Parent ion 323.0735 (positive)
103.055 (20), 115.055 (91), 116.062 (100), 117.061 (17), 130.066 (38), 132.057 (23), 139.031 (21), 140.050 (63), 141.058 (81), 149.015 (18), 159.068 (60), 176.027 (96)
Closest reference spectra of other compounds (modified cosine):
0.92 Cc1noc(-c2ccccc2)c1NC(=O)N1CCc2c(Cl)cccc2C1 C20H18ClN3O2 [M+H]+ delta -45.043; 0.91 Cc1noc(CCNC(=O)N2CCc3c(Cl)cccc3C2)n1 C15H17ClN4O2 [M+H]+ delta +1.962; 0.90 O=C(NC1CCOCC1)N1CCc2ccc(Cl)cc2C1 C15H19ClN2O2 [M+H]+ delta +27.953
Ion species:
[M+H]+
Formulas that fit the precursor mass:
C14H15ClN4OS (+2.2 ppm), C8H16F2N2O7S (+5.0 ppm), C13H12FN4O3P (+9.7 ppm); 90 CHNOPSFCl formulas within 10 ppm
Elemental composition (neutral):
C14H15ClN4OS
What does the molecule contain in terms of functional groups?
urea; benzene ring; aryl chloride
Enter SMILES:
CC(NC(=O)N1CCc2cc(Cl)ccc2C1)c1csnn1
Which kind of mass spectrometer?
Bruker timsTOF Pro 2
Which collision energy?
60 eV
Collision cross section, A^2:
175.9
